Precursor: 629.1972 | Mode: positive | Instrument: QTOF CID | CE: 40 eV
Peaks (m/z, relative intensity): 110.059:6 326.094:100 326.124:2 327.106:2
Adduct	[2M+Na]+
Neutral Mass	303.1041
Formula	C15H17N3O2S
Precursor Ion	C30H34N6NaO4S2+
Fragments	326.094 C15H17N3NaO2S+; 110.059 C4H9NNaO+
Smiles	O=C(Nc1ncc(Cc2ccccc2)s1)N1CCC(O)C1
